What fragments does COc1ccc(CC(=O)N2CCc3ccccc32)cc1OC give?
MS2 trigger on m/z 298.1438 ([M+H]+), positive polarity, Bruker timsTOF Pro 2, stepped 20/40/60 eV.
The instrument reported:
strong (>30%): 120.081 [C8H10N+] 151.076 [C9H11O2+]
medium (5-30%): 91.055 [C7H7+] 107.050 [C7H7O+] 118.066 [C8H8N+] 135.045 [C8H7O2+] 298.145 [C18H20NO3+]
weak (<5%): 77.039 [C6H5+] 79.055 [C6H7+] 90.047 [C7H6+] 103.055 [C8H7+] 105.034 [C7H5O+] 106.042 [C7H6O+]
Ion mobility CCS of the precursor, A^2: 174.7
